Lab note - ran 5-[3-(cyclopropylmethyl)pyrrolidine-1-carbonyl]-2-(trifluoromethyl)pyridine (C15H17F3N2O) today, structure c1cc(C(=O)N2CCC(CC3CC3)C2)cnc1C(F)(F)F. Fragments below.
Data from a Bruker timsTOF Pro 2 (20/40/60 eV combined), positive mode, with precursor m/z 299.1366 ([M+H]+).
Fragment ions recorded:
peaks = [(96.025, 8), (124.113, 3), (126.016, 11), (128.032, 3), (146.022, 74), (156.027, 2), (164.033, 2), (174.017, 100), (176.033, 7), (299.137, 90)]
CCS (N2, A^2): 171.4
